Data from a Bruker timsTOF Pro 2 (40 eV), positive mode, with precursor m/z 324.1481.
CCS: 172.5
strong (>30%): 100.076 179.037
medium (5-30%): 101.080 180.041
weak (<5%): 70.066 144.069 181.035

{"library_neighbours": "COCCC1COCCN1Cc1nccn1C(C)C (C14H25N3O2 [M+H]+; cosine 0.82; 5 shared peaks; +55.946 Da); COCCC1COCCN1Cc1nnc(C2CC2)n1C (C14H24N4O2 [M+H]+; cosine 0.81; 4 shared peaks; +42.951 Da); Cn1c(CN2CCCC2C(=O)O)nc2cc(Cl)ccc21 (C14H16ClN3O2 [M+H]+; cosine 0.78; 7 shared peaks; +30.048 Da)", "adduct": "[M+H]+", "formula": "C16H22ClN3O2", "fragments": "179.037 C9H8ClN2+; 100.076 C5H10NO+", "smiles": "COCCC1COCCN1Cc1nc2ccc(Cl)cc2n1C", "name": "6-chloro-2-{[3-(2-methoxyethyl)morpholin-4-yl]methyl}-1-methyl-1H-1,3-benzodiazole"}
